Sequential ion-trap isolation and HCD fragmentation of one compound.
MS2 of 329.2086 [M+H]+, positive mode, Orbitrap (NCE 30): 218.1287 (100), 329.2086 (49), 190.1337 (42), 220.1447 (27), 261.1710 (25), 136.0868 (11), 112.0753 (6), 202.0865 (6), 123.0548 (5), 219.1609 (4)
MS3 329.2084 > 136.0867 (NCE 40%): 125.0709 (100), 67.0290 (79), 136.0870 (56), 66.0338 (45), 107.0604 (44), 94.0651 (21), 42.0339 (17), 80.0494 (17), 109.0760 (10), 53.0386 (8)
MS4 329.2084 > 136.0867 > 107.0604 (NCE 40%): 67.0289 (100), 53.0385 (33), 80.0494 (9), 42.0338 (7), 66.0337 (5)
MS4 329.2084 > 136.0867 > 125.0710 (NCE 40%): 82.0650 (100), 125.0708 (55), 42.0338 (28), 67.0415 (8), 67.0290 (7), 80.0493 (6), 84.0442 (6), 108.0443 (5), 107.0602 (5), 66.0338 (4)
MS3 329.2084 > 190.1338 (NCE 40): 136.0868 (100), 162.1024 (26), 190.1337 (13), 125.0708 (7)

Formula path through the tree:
C17H25N6O+ -(C10H15N3O)-> C7H10N3+ -(CH3N)-> C6H7N2+
C17H25N6O+ -(C6H9N3O)-> C11H16N3+
Formula: C17H24N6O
Smiles: C(Cn1cccn1)NC(=O)C1CCN(c2nc(C)cc(C)n2)CC1
Name: 1-(4,6-dimethyl-2-pyrimidinyl)-N-[2-(1H-pyrazol-1-yl)ethyl]-4-piperidinecarboxamide
